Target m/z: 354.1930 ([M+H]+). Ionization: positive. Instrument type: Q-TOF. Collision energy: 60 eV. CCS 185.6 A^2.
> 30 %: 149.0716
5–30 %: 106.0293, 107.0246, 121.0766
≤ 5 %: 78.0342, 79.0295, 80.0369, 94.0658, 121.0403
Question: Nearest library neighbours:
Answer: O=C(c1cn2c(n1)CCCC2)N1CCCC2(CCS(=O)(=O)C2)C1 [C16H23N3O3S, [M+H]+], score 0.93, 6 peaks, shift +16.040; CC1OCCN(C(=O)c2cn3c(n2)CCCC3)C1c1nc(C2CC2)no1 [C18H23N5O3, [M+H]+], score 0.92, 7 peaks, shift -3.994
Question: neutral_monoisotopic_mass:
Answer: 353.1852
Question: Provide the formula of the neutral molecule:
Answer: C19H23N5O2
Question: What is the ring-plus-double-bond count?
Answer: 11
Question: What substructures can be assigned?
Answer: amide, pyridine, piperidine, imidazole
Question: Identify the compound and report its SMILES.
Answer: c1(C(=O)N2CCC(NC(=O)c3cn4c(n3)CCCC4)CC2)ccncc1
